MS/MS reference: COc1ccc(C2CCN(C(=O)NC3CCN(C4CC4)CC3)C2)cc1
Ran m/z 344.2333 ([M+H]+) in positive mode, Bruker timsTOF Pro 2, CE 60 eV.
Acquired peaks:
m/z 91.0546[100] 96.0811[32] 105.0704[24] 107.0494[35] 121.0651[100] 124.1124[88] 128.0620[30] 129.0699[33] 131.0494[48] 146.0729[91] 161.0965[55] 167.1181[36].
Ion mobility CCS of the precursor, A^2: 191.8
